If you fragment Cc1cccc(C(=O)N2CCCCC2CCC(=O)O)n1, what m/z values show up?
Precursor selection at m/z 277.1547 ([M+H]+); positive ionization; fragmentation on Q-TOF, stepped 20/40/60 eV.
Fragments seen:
65.0390(0.07); 81.0701(0.03); 92.0498(1.00); 95.0863(0.03); 119.0605(0.05)
120.0448(0.38); 123.0811(0.03); 140.1071(0.03); 259.1446(0.14); 277.1553(0.43)
Collision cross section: 160.4
